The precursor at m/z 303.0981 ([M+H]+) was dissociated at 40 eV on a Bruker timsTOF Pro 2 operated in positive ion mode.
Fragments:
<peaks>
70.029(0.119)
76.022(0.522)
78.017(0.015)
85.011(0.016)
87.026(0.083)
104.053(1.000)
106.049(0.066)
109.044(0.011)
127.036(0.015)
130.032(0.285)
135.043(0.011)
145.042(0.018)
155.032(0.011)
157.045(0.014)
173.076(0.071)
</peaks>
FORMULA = C13H16F2N2O2S
NAME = N-[2-(3,4-difluorophenoxy)ethyl]thiomorpholine-4-carboxamide
SMILES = O=C(NCCOc1ccc(F)c(F)c1)N1CCSCC1
